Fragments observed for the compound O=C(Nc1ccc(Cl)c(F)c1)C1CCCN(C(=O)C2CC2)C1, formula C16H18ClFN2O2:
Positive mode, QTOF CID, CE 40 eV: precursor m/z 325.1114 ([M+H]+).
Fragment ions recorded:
INTENSE: 84.0808, 112.0763
MODERATE: 69.0333, 152.1078
FAINT: 110.0609, 239.0741
CCS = 176.8
